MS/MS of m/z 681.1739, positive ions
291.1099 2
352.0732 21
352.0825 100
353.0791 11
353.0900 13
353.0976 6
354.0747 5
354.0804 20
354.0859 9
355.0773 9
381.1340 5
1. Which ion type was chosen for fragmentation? [2M+Na]+
2. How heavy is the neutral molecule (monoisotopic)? 329.0931
3. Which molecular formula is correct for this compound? C17H16ClN3O2
4. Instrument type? Bruker timsTOF Pro 2
5. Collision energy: stepped 20/40 eV
